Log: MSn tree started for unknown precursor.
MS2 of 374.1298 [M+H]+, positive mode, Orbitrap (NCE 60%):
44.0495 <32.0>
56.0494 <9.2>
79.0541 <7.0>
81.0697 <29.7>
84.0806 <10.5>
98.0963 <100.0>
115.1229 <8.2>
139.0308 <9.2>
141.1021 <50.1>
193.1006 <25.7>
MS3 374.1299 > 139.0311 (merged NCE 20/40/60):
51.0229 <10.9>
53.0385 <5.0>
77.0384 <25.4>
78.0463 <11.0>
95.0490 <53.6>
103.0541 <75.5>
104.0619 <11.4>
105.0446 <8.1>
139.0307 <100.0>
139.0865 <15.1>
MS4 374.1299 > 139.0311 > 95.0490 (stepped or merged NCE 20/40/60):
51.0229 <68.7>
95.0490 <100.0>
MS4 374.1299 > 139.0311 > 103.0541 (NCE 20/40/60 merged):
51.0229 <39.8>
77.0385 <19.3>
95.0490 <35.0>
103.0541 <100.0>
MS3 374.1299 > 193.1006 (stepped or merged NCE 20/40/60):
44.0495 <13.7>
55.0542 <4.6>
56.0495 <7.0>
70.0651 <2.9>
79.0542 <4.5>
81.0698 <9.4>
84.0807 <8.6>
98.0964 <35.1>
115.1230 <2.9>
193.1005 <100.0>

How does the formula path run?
C16H25ClN3O3S+ -(C8H17N3O3S)-> C8H8Cl+ -(ClH)-> C8H7+
C16H25ClN3O3S+ -(C9H8ClNO)-> C7H17N2O2S+
{"formula": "C16H24ClN3O3S", "smiles": "CS(=O)(=O)NCC1CCCCN1C(=O)NCCc1ccc(Cl)cc1"}
